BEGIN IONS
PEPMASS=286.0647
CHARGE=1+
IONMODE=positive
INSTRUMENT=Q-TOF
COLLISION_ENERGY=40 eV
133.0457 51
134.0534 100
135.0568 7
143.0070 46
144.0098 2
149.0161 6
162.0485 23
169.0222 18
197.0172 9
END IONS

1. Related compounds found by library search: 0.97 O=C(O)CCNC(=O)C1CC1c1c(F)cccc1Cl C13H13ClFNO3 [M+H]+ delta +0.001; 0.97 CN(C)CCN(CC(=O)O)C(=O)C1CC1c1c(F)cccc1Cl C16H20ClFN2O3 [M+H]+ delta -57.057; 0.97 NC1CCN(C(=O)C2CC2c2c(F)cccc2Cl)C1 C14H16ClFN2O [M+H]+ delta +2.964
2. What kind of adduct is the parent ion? [M+H]+
3. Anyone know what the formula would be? C13H13ClFNO3
4. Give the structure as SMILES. CN(CC(=O)O)C(=O)C1CC1c1c(F)cccc1Cl
